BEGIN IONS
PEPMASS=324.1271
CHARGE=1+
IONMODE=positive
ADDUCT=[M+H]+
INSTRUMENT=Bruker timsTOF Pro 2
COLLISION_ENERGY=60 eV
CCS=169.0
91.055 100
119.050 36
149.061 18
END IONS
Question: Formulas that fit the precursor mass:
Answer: C16H21NO4S (+2.1 ppm), C11H22ClN5O2S (+4.8 ppm), C13H25NO4S2 (-8.3 ppm); 45 CHNOPSFCl formulas within 10 ppm
Question: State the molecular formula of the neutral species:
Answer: C16H21NO4S
Question: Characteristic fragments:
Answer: 91.055 = benzyl/tropylium
Question: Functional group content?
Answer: ester; sulfone; methoxy; tertiary amine; benzene ring
Question: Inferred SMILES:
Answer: COC(=O)c1ccccc1CN(C1CC1)C1CCS(=O)(=O)C1
